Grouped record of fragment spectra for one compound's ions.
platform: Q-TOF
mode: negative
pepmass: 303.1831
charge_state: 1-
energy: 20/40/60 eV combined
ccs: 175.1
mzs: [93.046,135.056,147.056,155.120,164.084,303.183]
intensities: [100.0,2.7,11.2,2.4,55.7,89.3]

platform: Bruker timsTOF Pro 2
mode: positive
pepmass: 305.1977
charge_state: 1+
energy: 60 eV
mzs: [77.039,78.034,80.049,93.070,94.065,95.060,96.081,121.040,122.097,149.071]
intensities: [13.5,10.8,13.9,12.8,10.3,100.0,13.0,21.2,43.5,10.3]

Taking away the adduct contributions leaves 304.1904 from 303.1831 as [M-H]-; 304.1904 from 305.1977 as [M+H]+.
FORMULA	C16H24N4O2
FRAGMENTS	from the [M-H]- precursor, 164.084 C8H10N3O-; 147.056 C8H7N2O-; 93.046 C5H5N2-
SMILES	O=C(CCC1CCNCC1)NCCC(=O)Nc1cccnc1
